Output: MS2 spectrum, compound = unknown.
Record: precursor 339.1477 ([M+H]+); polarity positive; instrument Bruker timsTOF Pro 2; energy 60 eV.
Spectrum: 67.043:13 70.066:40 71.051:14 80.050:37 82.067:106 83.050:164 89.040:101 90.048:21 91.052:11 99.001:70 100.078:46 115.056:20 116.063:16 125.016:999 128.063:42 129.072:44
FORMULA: C17H23ClN2O3
SMILES: O=C(NCC1(O)CCOC1)NCC1(c2ccccc2Cl)CCC1
